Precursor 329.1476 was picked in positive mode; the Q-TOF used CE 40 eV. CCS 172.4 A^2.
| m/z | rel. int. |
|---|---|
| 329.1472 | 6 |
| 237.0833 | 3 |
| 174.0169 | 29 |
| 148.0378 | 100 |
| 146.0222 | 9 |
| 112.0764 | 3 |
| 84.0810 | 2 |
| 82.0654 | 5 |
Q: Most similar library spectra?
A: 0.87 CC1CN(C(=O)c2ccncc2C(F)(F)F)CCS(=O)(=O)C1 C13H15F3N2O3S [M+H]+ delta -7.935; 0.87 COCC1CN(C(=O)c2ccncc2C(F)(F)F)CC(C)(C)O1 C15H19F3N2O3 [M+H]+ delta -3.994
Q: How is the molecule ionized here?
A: [M+H]+
Q: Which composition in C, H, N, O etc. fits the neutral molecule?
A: C16H19F3N2O2
Q: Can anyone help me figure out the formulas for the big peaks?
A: 174.0169 C7H3F3NO+; 148.0378 C6H5F3N+; 146.0222 C6H3F3N+
Q: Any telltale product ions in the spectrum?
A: 84.0810 = tetrahydropyridinium (piperidine type)
Q: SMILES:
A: O=C(c1ccncc1C(F)(F)F)N1CCCC(OCC2CC2)C1
